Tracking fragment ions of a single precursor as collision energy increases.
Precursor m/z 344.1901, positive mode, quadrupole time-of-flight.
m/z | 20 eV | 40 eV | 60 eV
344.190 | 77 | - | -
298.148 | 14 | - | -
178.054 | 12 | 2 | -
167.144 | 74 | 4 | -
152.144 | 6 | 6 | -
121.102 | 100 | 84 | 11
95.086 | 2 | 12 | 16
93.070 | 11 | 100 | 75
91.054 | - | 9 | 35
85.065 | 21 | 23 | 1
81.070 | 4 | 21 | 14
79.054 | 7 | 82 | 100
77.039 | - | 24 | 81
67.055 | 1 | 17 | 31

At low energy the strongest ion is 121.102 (C9H13+), but at high energy 79.054 (C6H7+) outgrows it.
1. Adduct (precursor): [M+H]+
2. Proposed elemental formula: C17H29NO4S
3. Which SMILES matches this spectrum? CCOC1CC(N(C)C(=O)C2CCS(=O)(=O)C2)C12CCCCC2
